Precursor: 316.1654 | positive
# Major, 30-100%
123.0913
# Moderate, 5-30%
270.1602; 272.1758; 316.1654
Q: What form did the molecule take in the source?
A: [M+H]+
Q: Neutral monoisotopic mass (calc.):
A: 315.1583
Q: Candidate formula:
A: C17H21N3O3
Q: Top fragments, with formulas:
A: 272.1758 C16H22N3O+, 270.1602 C16H20N3O+, 123.0913 C7H11N2+
Q: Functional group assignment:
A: carboxylic acid; tertiary amine; benzene ring; pyrazole
Q: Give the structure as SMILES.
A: CC(C)n1ccc(CN2CCOc3ccccc3C2C(=O)O)n1
Q: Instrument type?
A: Orbitrap ID-X
Q: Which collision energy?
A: 20% (normalized)
